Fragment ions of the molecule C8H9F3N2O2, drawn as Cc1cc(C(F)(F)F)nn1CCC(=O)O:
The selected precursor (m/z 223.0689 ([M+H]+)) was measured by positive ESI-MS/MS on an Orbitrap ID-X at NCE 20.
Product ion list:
(55.0177, 100) = C3H3O+, (73.0282, 6) = C3H5O2+, (151.0479, 8) = C5H6F3N2+, (205.0588, 54) = C8H8F3N2O+, (223.0694, 14) = C8H10F3N2O2+
